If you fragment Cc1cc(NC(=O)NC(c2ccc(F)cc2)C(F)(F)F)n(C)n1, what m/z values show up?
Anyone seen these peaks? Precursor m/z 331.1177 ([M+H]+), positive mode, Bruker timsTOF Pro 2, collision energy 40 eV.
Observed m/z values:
**abundant [> 30 %]** 112.087 [C5H10N3+]	138.067 [C6H8N3O+]
**less abundant [5–30 %]** 95.061 [C5H7N2+]	97.064	161.042
**low abundance [≤ 5 %]** 69.045	110.072 [C5H8N3+]	128.062
